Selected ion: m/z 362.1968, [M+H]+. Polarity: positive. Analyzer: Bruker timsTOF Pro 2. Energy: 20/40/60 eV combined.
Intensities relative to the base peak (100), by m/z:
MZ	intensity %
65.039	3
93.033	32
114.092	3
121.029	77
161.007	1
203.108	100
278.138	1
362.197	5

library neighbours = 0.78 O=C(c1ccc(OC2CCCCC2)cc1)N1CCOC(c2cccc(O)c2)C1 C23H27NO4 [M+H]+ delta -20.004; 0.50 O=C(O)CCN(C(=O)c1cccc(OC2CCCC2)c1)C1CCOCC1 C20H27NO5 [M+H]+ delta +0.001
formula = C20H27NO5
precursor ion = C20H28NO5+
groups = carboxylic acid, amide, benzene ring
smiles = O=C(O)CN(C(=O)c1cccc(OC2CCCCC2)c1)C1CCOCC1
